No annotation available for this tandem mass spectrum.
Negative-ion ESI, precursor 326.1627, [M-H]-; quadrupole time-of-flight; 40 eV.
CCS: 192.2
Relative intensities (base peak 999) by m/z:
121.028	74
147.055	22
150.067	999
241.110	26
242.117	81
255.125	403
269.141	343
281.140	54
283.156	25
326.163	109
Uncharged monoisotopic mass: 327.1695. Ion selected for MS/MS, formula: C17H20N5O2-. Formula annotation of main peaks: 269.141 C15H17N4O-; 255.125 C14H15N4O-; 150.067 C7H8N3O-. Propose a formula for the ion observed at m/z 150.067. C7H8N3O-. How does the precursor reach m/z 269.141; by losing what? C2H3NO. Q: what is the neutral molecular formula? C17H21N5O2. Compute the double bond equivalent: 10. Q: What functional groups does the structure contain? amide; urea; benzene ring; pyrazole. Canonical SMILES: CCCc1cc(NC(=O)c2cccc(N3CCCNC3=O)c2)n[nH]1.
